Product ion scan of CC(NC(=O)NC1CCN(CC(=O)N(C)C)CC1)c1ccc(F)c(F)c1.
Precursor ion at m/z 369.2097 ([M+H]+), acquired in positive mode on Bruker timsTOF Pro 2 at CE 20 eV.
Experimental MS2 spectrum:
212.1405 | 100
139.0874 | 9
369.2106 | 6
296.1580 | 2
186.1613 | 2
